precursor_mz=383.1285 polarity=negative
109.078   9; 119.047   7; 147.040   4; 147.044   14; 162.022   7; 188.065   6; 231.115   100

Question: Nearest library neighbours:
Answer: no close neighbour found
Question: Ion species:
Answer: [M+HCOO]-
Question: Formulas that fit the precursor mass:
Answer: C16H22N2O4S (+0.8 ppm), C16H20ClFN4O (-2.0 ppm), C19H21F3S (-3.9 ppm), C14H27O5PS (-4.1 ppm); 67 CHNOPSFCl formulas within 10 ppm
Question: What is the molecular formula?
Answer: C16H22N2O4S
Question: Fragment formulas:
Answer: 231.115 C13H15N2O2-, 147.044 C9H7O2-, 109.078 C6H9N2-
Question: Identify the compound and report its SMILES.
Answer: CS(=O)(=O)CCN1CCN(C(=O)C2COc3ccccc32)CC1
Question: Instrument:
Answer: Bruker timsTOF Pro 2
Question: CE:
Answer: 40 eV
Question: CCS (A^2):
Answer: 191.8
